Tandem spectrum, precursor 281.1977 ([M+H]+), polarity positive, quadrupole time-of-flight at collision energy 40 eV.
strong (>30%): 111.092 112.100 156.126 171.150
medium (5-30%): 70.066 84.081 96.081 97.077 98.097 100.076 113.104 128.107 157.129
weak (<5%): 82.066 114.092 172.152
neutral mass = 280.1899
fragments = 156.126 C8H16N2O+; 112.100 C6H12N2+; 111.092 C6H11N2+
formula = C14H24N4O2
rdbe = 5
name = 4-[(5-cyclopropyl-1,3,4-oxadiazol-2-yl)methyl]-1-(2-methoxyethyl)-2-methylpiperazine
smiles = COCCN1CCN(Cc2nnc(C3CC3)o2)CC1C
